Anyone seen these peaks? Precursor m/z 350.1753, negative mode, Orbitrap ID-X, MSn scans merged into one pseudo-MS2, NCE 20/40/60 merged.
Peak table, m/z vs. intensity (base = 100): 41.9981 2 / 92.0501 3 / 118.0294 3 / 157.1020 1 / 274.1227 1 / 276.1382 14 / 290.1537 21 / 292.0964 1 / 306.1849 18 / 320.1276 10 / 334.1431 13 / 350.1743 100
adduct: [M-H]-
neutral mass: 351.1834
precursor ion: C22H24NO3-
fragments: 334.1431 C21H20NO3-, 320.1276 C20H18NO3-, 306.1849 C21H24NO-, 290.1537 C20H20NO-, 276.1382 C19H18NO-
neutral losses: CO2 (carbon dioxide) to 306.1849
diagnostic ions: 41.9981 = cyanate
formula: C22H25NO3
rdbe: 11
class: Anilides
groups: carboxylic acid; amide; benzene ring
smiles: CC1(C)CCC(C)(C)c2cc(C(=O)Nc3ccc(C(=O)O)cc3)ccc21
